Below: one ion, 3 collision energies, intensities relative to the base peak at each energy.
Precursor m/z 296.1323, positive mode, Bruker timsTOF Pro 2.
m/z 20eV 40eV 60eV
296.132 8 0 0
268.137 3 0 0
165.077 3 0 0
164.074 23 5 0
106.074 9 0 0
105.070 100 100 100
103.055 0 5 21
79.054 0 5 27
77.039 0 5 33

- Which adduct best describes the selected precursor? [M+H]+
- Which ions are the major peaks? 164.074 C6H14NO2S+, 105.070 C8H9+, 103.055 C8H7+, 79.054 C6H7+, 77.039 C6H5+
- Identify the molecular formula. C15H21NO3S
- What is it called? 2,3-dimethyl-4-[2-(3-methylphenyl)acetyl]-1lambda6-thiomorpholine-1,1-dione
- SMILES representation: Cc1cccc(CC(=O)N2CCS(=O)(=O)C(C)C2C)c1
